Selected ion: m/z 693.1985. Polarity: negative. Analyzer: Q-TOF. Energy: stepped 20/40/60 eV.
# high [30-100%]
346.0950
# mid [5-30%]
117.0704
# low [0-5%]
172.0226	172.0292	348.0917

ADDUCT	[2M-H]-
FORMULA	C17H18ClN3O3
PRECURSOR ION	C34H35Cl2N6O6-
FRAGMENTS	117.0704 C9H9-
SMILES	Cc1c(Cl)c(C(=O)N2CC(C(=O)O)C(c3ccccc3)C2)nn1C
